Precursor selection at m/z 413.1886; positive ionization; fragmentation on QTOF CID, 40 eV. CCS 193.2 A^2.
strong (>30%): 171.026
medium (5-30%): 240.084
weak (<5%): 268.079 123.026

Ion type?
[M+H]+
Possible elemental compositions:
C20H32ClF3OS (-0.3 ppm), C20H26F2N2O5 (+0.8 ppm), C17H34FN2O2PS2 (+7.3 ppm); 126 CHNOPSFCl formulas within 10 ppm
Deduce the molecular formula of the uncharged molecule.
C20H26F2N2O5
Top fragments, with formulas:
240.084 C12H12F2NO2+, 171.026 C8H5F2O2+
Structure, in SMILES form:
COCC1(O)CCN(C(=O)C2CCCN2C(=O)c2ccccc2OC(F)F)CC1
